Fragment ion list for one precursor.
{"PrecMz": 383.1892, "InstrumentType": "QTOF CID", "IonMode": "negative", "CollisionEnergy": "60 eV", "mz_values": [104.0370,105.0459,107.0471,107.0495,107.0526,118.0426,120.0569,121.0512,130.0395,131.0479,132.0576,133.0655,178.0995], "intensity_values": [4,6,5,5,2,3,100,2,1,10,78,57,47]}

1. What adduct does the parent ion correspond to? [M-H]-
2. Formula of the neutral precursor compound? C21H25FN4O2
3. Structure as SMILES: O=C(Nc1ccc(N2CCOCC2)nc1)NC1(c2ccc(F)cc2)CCCC1
